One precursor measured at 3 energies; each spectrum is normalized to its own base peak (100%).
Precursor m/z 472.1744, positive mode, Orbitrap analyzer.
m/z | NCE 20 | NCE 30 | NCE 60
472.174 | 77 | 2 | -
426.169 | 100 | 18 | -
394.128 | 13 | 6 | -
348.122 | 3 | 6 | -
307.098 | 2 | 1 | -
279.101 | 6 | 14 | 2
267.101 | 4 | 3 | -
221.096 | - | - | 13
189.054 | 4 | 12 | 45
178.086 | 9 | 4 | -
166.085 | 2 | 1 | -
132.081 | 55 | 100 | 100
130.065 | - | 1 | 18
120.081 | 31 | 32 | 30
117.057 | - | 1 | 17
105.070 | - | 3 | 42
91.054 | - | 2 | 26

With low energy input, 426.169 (C27H24NO4+) is the prominent product ion; with high energy input, 132.081 (C9H10N+) is.
Precursor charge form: [M+H]+. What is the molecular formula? C28H25NO6. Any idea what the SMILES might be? Cc1c(Cc2ccccc2)c(=O)oc2cc(OCC(=O)NC(Cc3ccccc3)C(=O)O)ccc12.
